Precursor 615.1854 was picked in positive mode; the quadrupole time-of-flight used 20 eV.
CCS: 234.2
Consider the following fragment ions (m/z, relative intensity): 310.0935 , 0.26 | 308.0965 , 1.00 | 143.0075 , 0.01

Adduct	[2M+H]+
Neutral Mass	307.0888
Formula	C15H15ClFN3O
